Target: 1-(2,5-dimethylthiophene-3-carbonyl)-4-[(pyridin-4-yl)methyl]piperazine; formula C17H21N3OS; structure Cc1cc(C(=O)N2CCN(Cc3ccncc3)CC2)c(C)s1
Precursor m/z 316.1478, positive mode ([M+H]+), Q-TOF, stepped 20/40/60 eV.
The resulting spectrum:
strong (>30%): 139.022 [C7H7OS+]
medium (5-30%): 80.050 [C5H6N+] 111.027 [C6H7S+] 316.149 [C17H22N3OS+]
weak (<5%): 77.039 [C6H5+]
CCS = 190.2
